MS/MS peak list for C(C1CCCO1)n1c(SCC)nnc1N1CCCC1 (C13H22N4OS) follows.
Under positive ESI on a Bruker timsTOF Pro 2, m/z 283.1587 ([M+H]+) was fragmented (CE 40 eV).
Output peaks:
(67.054,6) "C5H7+"; (70.065,13) "C4H8N+"; (82.065,5); (85.065,15) "C5H9O+"; (97.076,12); (129.024,20)
(141.049,33); (157.055,21) "C5H9N4S+"; (169.054,16) "C6H9N4S+"; (170.063,35); (171.071,100) "C6H11N4S+"; (183.070,25) "C7H11N4S+"
(197.086,51) "C8H13N4S+"; (198.093,40); (199.102,84) "C8H15N4S+"; (201.098,6); (237.117,8) "C11H17N4S+"; (255.127,32) "C11H19N4OS+"
(283.159,36) "C13H23N4OS+"
CCS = 162.9
